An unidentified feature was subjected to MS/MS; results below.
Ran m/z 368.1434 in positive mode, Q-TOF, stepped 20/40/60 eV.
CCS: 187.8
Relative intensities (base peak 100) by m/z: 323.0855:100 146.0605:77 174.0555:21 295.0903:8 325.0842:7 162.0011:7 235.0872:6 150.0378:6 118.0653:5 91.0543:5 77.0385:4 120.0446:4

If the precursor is [M+H]+, then M = 368.1434 - 1.0073 = 367.1361 Da.
Filtering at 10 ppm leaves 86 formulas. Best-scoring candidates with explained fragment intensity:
C11H23FN7O2PS +1.5 ppm, 94%
C20H21N3O2S +1.8 ppm, 97%
C12H17N9O5 +2.3 ppm, 92%
C15H22ClN7S +4.2 ppm, 93%
Taking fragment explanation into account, C20H21N3O2S ranks highest (+1.8 ppm; RDBE 12).
Can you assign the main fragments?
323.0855 C18H15N2O2S+, loss of dimethylamine or ethylamine (C2H7N)
295.0903 C17H15N2OS+, loss of C3H7NO
235.0872 C15H11N2O+, loss of C5H11NOS
162.0011 C8H4NOS+, loss of C12H18N2O
91.0543 C7H7+, loss of C13H15N3O2S
77.0385 C6H5+, loss of C14H17N3O2S; phenyl
Here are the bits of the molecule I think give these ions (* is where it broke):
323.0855 *C(=O)C(C)Sc1nc2ccccc2c(=O)n1-c1ccc(C)cc1
295.0903 *C(C)Sc1nc2ccccc2c(=O)n1-c1ccc(C)cc1
235.0872 *c1nc2ccccc2c(=O)n1-c1ccc(C)cc1
91.0543 *c1ccc(C)cc1
Taken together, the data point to N,N-dimethyl-2-{[3-(4-methylphenyl)-4-oxo-3,4-dihydroquinazolin-2-yl]sulfanyl}propanamide (C20H21N3O2S; Cc1ccc(-n2c(SC(C)C(=O)N(C)C)nc3ccccc3c2=O)cc1).
